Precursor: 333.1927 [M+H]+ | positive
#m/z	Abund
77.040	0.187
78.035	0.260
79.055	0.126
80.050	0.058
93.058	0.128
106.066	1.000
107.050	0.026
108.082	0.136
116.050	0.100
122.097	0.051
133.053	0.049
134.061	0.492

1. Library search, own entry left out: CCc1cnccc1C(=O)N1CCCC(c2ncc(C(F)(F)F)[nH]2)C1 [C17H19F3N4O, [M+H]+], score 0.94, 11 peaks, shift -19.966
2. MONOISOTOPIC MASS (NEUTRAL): 332.1848
3. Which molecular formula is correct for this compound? C17H24N4O3
4. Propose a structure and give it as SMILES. c1(C(=O)N2CCC3C(C2)NC(=O)N3CCOC)ccncc1CC
5. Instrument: Bruker timsTOF Pro 2
6. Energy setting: 60 eV
7. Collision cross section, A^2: 178.5
